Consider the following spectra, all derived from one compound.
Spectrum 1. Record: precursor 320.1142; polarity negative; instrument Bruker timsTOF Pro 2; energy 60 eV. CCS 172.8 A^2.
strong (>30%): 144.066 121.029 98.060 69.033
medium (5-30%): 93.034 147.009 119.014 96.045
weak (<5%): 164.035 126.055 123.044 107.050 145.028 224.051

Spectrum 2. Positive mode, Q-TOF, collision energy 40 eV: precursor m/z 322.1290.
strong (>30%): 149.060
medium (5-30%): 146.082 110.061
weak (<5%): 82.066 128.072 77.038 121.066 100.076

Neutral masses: 321.1215 from 320.1142 as [M-H]-; 321.1217 from 322.1290 as [M+H]+.
Question: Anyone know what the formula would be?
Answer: C16H19NO6
Question: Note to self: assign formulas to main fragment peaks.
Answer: from the [M+H]+ precursor, 149.060 C9H9O2+, 146.082 C6H12NO3+, 128.072 C6H10NO2+, 110.061 C6H8NO+, 82.066 C5H8N+
Question: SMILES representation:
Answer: C1(O)(C(=O)O)CCN(C(=O)Cc2ccc3c(c2)OCCO3)CC1
Question: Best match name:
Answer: 1-[2-(2,3-dihydro-1,4-benzodioxin-6-yl)acetyl]-4-hydroxypiperidine-4-carboxylic acid
